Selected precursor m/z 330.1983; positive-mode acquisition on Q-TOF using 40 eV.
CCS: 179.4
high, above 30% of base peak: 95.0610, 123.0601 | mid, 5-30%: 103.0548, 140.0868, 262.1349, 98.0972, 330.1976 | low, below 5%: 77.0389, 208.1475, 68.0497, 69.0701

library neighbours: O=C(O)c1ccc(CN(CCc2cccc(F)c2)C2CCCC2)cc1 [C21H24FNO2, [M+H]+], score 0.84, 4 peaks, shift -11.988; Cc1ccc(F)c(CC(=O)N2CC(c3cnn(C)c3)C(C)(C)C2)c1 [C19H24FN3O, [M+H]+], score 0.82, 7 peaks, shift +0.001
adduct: [M+H]+
neutral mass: 329.1903
formula: C19H24FN3O
fragments: 262.1349 C14H17FN3O+; 140.0868 C8H11FN+; 123.0601 C8H8F+
diagnostic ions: 77.0389 = phenyl
smiles: Cn1cc(CC(=O)N(CCc2cccc(F)c2)C2CCCC2)cn1
